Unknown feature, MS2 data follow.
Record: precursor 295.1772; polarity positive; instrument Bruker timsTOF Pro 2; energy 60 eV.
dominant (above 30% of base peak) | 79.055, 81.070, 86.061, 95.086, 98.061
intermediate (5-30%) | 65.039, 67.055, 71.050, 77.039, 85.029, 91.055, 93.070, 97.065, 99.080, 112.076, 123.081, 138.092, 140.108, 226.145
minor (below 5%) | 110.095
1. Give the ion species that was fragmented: [M+H]+
2. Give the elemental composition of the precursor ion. C14H23N4O3+
3. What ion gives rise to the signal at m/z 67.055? C5H7+
4. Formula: C14H22N4O3
5. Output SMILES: O=C(O)CCC1CCCCN1C(=O)CCCn1cncn1
